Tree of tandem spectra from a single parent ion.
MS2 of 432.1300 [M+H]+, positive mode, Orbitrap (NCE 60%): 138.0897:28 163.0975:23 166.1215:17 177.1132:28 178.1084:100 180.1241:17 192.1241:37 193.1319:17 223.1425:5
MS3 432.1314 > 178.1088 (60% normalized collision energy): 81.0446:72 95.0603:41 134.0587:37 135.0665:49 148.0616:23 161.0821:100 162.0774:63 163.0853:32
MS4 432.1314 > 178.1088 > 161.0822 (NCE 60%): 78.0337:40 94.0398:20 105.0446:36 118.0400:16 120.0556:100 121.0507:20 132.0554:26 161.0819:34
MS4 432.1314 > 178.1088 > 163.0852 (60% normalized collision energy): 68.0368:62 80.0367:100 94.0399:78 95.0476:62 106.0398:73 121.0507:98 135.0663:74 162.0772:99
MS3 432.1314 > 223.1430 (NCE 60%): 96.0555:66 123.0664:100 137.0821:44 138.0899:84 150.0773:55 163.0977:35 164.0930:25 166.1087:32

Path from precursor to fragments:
C17H21F3N5O3S+ -(C9H9F3O3S)-> C8H12N5+ -(H3N)-> C8H9N4+
C17H21F3N5O3S+ -(C9H9F3O3S)-> C8H12N5+ -(CH3)-> C7H9N5+
- Suggest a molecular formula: C17H20F3N5O3S
- Predicted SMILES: CN(C)c1nc(N2CCOCC2)ncc1NS(=O)(=O)c1cccc(C(F)(F)F)c1
